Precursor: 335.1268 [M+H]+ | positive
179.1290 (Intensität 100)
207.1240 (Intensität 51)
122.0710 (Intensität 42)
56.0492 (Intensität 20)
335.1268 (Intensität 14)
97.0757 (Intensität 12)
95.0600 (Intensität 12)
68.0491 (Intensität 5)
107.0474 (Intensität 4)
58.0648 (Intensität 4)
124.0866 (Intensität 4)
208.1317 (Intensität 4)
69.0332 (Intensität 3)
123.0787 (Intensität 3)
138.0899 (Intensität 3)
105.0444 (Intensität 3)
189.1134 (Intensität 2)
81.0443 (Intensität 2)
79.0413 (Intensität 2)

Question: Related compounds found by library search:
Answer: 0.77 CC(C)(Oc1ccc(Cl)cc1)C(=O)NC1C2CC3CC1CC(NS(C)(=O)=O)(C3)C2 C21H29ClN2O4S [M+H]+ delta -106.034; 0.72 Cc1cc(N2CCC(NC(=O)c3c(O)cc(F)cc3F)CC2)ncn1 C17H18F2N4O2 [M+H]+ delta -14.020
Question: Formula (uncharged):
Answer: C16H19ClN4O2
Question: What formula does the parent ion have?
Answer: C16H20ClN4O2+
Question: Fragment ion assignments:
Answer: 207.1240 C10H15N4O+; 179.1290 C9H15N4+; 122.0710 C6H8N3+; 107.0474 C5H5N3+; 97.0757 C5H9N2+; 95.0600 C5H7N2+; 68.0491 C4H6N+; 56.0492 C3H6N+
Question: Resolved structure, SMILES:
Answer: Cc1c(C=NNC(=O)C(C)(C)Oc2ccc(Cl)cc2)cnn1C
Question: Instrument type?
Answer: Orbitrap ID-X
Question: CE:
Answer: merged NCE 15/20/60
